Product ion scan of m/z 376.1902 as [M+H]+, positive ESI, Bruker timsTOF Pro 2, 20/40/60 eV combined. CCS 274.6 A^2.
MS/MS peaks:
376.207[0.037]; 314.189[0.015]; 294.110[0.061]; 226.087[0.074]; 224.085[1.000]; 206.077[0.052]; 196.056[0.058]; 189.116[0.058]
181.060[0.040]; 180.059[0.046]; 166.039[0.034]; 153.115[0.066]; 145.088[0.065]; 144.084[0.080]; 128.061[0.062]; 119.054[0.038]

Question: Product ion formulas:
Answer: 294.110 C13H17ClN5O+; 224.085 C12H15ClNO+; 153.115 C7H13N4+; 145.088 C10H11N+; 128.061 C10H8+
Question: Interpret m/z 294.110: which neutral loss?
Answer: C6H10
Question: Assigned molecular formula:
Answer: C19H26ClN5O
Question: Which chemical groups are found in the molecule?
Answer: tertiary amine; benzene ring; morpholine; aryl chloride
Question: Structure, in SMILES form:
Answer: CC(c1nnnn1C1CCCCC1)N1CCOC(c2cccc(Cl)c2)C1
